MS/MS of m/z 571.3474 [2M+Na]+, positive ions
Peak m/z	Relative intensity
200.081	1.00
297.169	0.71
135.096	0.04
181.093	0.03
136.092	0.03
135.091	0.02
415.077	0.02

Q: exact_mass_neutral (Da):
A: 274.1794
Q: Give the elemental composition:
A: C15H22N4O
Q: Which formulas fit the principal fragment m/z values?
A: 297.169 C15H22N4NaO+; 200.081 C9H11N3NaO+
Q: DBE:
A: 7
Q: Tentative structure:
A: C=CCN(CC=C)C(=O)NCc1cn2c(n1)CCCC2
Q: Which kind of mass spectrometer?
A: Bruker timsTOF Pro 2
Q: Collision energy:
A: 60 eV
Q: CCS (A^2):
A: 239.0
